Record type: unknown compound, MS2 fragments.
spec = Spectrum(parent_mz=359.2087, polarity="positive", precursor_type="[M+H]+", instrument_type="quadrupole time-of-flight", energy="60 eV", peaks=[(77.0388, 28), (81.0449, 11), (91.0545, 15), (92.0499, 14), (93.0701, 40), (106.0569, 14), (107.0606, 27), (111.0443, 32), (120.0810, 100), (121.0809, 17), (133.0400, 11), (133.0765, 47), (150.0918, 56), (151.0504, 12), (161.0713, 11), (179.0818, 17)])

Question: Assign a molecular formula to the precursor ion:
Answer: C19H27N4O3+
Question: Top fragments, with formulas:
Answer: 179.0818 C9H11N2O2+, 150.0918 C9H12NO+, 133.0765 C8H9N2+, 120.0810 C8H10N+, 111.0443 C6H7O2+, 107.0606 C6H7N2+, 91.0545 C7H7+, 77.0388 C6H5+
Question: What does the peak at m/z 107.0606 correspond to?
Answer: C6H7N2+
Question: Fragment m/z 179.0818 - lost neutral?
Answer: C10H16N2O
Question: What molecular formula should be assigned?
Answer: C19H26N4O3
Question: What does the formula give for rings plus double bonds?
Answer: 9
Question: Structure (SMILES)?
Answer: COc1c(C)cnc(CN(C)C(=O)C2CCCOC2c2ncc[nH]2)c1C
